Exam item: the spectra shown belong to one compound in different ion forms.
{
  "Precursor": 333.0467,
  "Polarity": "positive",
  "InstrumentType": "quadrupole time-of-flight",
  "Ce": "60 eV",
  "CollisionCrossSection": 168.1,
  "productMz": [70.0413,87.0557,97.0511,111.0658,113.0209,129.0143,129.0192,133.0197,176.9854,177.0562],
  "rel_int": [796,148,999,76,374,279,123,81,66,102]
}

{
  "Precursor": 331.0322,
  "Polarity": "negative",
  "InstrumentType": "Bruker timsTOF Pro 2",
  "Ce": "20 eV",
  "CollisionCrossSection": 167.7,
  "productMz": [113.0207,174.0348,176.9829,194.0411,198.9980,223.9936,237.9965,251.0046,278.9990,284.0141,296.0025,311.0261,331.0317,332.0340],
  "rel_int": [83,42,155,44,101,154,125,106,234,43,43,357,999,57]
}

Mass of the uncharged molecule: 332.0394 from 333.0467 as [M+H]+, 332.0395 from 331.0322 as [M-H]-.
Determine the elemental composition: C11H10F2N4O4S
What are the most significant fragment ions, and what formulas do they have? from the [M-H]- precursor, 311.0261 C11H8FN4O4S-; 278.9990 C10H4FN4O3S-; 251.0046 C9H4FN4O2S-; 223.9936 C8H3FN3O2S-; 176.9829 C6H3F2O2S-
Record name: methyl 2-[3-(2,4-difluorobenzenesulfonamido)-1H-1,2,4-triazol-1-yl]acetate
Assigned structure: S(=O)(=O)(Nc1ncn(CC(=O)OC)n1)c1ccc(F)cc1F
